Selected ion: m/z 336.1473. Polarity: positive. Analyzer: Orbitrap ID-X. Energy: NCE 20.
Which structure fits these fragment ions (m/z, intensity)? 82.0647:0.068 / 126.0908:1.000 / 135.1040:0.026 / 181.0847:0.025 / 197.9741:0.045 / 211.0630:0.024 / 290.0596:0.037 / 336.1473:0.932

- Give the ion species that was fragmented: [M+H]+
- So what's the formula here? C17H22ClN3O2
- Ion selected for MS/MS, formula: C17H23ClN3O2+
- Putative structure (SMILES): O=C(CCC1CCNC1)NC1CCN(c2cccc(Cl)c2)C1=O
